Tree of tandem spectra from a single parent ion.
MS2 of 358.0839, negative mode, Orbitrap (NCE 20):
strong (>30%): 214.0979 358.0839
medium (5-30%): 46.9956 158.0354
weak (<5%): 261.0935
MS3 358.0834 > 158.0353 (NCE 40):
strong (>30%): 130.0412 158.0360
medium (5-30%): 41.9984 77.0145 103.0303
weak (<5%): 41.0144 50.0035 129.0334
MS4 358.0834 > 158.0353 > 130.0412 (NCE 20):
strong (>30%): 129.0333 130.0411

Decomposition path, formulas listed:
C15H15F3N3O2S- -(C7H11F3OS)-> C8H4N3O- -(CO)-> C7H4N3-
ADDUCT	[M-H]-
FORMULA	C15H16F3N3O2S
SMILES	CSCC(C)(C)C(=O)Nc1ccc(-c2noc(C(F)(F)F)n2)cc1
